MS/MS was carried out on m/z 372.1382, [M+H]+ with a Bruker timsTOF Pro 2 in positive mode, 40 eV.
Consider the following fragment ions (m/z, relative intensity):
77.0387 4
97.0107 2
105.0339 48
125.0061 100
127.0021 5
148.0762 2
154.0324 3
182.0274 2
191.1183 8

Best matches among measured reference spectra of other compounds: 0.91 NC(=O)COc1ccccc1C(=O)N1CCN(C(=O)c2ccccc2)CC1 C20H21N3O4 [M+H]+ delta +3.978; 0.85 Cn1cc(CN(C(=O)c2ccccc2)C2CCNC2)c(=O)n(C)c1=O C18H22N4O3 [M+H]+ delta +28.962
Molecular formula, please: C19H21N3O3S
Annotate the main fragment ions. 191.1183 C11H15N2O+; 125.0061 C6H5OS+; 105.0339 C7H5O+; 77.0387 C6H5+
What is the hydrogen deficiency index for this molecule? 11
Structure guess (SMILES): Cc1ccc(C(=O)NCC(=O)N2CCN(C(=O)c3ccccc3)CC2)s1
